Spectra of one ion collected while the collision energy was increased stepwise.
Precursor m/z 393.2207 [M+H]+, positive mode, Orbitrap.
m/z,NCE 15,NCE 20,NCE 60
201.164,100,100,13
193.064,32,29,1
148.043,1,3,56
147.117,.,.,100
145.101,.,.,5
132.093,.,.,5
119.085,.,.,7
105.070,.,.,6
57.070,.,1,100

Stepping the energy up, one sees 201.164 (C15H21+) lose its lead to 57.070 (C4H9+).
{"fragments": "201.164 C15H21+, 193.064 C6H13N2O3S+, 148.043 C5H10NO2S+, 147.117 C11H15+, 57.070 C4H9+", "formula": "C21H32N2O3S", "smiles": "CC(C)(C)c1ccc(C2(NC(=O)CN3CCS(=O)(=O)CC3)CCCC2)cc1"}
